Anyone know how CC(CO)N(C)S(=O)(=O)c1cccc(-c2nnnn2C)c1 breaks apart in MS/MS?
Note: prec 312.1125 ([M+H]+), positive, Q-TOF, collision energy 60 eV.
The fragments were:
tall (> 30 %): m/z 117.0576
medium (5–30 %): m/z 77.0387 [C6H5+]	89.0392	90.0344	90.0466	102.0344	103.0422	116.0497
Ion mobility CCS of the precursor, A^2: 165.9
